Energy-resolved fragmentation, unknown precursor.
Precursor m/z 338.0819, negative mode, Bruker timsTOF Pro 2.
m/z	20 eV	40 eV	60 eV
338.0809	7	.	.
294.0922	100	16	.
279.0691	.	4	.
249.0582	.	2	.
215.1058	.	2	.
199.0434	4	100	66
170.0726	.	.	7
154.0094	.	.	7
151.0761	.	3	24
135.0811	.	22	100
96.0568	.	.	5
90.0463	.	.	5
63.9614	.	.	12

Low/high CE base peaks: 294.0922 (C13H16N3O3S-) / 135.0811 (C9H11O-).
Ion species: [M-H]-. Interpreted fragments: 294.0922 C13H16N3O3S-; 199.0434 C9H11O3S-; 135.0811 C9H11O-; 63.9614 O2S-. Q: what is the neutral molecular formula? C14H17N3O5S. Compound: 4-[4-(2-methoxyethyl)benzenesulfonamido]-1-methyl-1H-pyrazole-5-carboxylic acid. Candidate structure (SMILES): COCCc1ccc(S(=O)(=O)Nc2cnn(C)c2C(=O)O)cc1.
